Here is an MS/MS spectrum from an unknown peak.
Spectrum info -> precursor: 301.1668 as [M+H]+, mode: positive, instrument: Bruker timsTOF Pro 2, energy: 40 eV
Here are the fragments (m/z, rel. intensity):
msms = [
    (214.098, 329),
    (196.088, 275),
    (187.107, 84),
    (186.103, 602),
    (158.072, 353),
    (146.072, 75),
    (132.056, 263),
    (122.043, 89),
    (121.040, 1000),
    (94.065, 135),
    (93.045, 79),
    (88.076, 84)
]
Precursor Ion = C16H21N4O2+
Neutral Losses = C4H9NO (morpholine) to 214.098
Formula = C16H20N4O2
Smiles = N#Cc1cccnc1N1CCCC(C(=O)N2CCOCC2)C1
